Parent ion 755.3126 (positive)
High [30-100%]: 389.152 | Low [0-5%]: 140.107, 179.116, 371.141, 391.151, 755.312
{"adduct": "[2M+Na]+", "formula": "C18H26N2O4S", "smiles": "CC(CNS(=O)(=O)c1cccc2c1OC(C)(C)C2)N1CCCCC1=O", "name": "2,2-dimethyl-N-[2-(2-oxopiperidin-1-yl)propyl]-2,3-dihydro-1-benzofuran-7-sulfonamide", "instrument": "Bruker timsTOF Pro 2", "collision_energy": "20/40/60 eV combined", "ccs": "262.0"}
